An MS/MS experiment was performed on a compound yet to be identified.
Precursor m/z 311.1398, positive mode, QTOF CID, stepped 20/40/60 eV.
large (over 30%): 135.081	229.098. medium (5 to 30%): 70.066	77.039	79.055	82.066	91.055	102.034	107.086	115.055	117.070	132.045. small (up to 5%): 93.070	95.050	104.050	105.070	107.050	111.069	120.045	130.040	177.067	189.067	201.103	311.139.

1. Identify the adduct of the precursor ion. [M+H]+
2. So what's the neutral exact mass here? 310.1317
3. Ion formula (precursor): C18H19N2O3+
4. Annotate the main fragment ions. 229.098 C13H13N2O2+; 135.081 C9H11O+; 117.070 C9H9+
5. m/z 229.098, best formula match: C13H13N2O2+
6. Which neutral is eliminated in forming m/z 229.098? C5H6O
7. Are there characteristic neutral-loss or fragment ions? 77.039 = phenyl; 70.066 = pyrrolinium (proline/pyrrolidine immonium)
8. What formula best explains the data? C18H18N2O3
9. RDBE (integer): 11
10. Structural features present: amide, nitrile, benzene ring, pyrrolidine, furan
11. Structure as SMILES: C1(c2ccc(C)o2)CCCN1C(=O)COc1ccccc1C#N
12. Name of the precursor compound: 2-{2-[2-(5-methylfuran-2-yl)pyrrolidin-1-yl]-2-oxoethoxy}benzonitrile
